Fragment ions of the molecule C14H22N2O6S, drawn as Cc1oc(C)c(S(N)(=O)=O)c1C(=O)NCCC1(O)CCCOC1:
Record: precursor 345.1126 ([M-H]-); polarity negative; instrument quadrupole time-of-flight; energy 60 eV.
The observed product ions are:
      Mass  Intensity Annotation
   61.9711         18       NOS-
   63.9636         12       O2S-
   77.9658         10      NO2S-
   78.9732          5     HNO2S-
   79.9819        100    H2NO2S-
   93.0350          3     C6H5O-
  112.0407          5   C5H6NO2-
